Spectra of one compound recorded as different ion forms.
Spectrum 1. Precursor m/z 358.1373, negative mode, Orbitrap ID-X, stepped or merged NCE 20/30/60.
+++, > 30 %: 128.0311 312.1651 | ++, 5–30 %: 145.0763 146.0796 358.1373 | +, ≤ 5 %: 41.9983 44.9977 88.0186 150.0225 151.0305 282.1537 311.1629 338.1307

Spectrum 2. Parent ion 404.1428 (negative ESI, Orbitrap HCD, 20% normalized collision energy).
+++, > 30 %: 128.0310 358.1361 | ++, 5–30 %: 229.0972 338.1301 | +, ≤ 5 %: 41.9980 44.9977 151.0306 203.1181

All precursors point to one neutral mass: 359.1446 from 358.1373 as [M-H]-, 359.1446 from 404.1428 as [M+HCOO]-.
Predicted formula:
C19H19F2N3O2
Exercise: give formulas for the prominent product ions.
from the [M-H]- precursor, 338.1307 C19H17FN3O2-, 128.0311 C6H4F2N-
Give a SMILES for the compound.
Cc1ccc(N2CC(CNC(=O)Nc3c(F)cccc3F)CC2=O)cc1
